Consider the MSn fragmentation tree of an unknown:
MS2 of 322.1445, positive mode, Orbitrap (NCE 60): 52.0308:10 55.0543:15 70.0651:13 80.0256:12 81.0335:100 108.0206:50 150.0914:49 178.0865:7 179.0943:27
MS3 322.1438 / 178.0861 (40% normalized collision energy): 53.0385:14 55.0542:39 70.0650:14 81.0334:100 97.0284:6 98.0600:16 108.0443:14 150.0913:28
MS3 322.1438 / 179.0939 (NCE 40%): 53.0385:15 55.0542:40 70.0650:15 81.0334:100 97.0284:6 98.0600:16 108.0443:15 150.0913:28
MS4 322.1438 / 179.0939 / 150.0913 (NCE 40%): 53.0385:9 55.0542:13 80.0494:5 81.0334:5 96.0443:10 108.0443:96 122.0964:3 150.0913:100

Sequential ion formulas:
C20H20NO3+, minus C10H8O gives C10H12NO2+
C20H20NO3+, minus C10H7O gives C10H13NO2+, minus CHO gives C9H12NO+
What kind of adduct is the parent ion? [M+H]+. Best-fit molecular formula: C20H19NO3. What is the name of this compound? 1-naphthyl [5-(pyrrolidin-1-ylcarbonyl)-2-furyl]methyl ether. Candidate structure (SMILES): c1ccc2ccccc2c1OCc1ccc(C(=O)N2CCCC2)o1.
